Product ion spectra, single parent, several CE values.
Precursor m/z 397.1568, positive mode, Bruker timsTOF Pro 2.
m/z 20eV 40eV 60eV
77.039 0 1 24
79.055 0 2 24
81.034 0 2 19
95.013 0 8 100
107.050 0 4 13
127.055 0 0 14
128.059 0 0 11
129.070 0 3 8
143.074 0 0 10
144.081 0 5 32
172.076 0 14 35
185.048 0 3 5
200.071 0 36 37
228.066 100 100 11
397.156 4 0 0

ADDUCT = [M+H]+
FORMULA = C22H21FN2O4
SMILES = CCCOc1cc(F)ccc1NC(=O)c1ccc(C)c(NC(=O)c2ccco2)c1
NAME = N-{5-[(4-fluoro-2-propoxyphenyl)carbamoyl]-2-methylphenyl}furan-2-carboxamide
